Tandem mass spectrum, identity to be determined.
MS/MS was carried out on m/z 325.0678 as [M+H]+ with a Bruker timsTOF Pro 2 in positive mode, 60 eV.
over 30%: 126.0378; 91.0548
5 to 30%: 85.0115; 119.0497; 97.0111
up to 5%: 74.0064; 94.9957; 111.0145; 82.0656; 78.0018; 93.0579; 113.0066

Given [M+H]+, one obtains M = 325.0678 - 1.0073 = 324.0605 Da.
Taking C14H16N2O3S2 from the 94 candidates at 10 ppm (+0.9 ppm error, RDBE 8).
Explaining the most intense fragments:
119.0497 C8H7O+, loss of C6H10N2O2S2
111.0145 C5H5NS+, loss of C9H12NO3S
97.0111 C5H5S+, loss of C9H12N2O3S
94.9957 C5H3S+, loss of C9H14N2O3S
91.0548 C7H7+, loss of C7H10N2O3S2
85.0115 C4H5S+, loss of C10H12N2O3S
Annotated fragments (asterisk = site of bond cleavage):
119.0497 *C(=O)c1ccccc1C
111.0145 *NCc1ccc(*)s1
97.0111 *Cc1ccc(*)s1
94.9957 *Cc1ccc(*)s1
Structure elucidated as CNS(=O)(=O)c1ccc(CNC(=O)c2ccccc2C)s1; its formula is C14H16N2O3S2.
